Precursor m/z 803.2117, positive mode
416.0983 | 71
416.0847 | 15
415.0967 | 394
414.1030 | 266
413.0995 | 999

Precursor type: [2M+Na]+. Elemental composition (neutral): C18H19ClN4O4. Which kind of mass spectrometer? Bruker timsTOF Pro 2. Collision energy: 20 eV. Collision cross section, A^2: 266.0.
